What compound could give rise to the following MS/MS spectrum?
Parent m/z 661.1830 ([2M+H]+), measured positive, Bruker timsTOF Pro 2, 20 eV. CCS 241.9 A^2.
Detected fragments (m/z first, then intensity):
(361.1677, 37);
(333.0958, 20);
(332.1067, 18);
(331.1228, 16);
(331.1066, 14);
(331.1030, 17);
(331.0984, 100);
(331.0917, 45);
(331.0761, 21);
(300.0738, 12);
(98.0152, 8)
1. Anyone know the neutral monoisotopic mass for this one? 330.0886
2. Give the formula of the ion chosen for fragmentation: C26H37N4O12S2+
3. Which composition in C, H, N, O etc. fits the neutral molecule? C13H18N2O6S
4. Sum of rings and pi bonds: 6
5. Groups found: ester; amide; methoxy; sulfonamide; pyrrolidine; furan
6. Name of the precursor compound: methyl (3S,4S)-4-methyl-1-[5-(methylsulfamoyl)furan-2-carbonyl]pyrrolidine-3-carboxylate
7. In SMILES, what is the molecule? CNS(=O)(=O)c1ccc(C(=O)N2CC(C)C(C(=O)OC)C2)o1
